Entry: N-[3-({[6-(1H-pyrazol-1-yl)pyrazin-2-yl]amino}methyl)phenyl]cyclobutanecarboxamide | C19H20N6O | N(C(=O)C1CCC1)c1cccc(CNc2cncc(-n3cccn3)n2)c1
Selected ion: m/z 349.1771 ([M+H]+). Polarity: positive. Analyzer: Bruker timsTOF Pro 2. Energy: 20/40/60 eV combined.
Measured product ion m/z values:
349.177:53 331.167:4 267.136:86 188.108:72 174.078:6 160.076:9 132.081:5 115.055:4 106.065:100 91.054:4 79.054:8 77.039:7
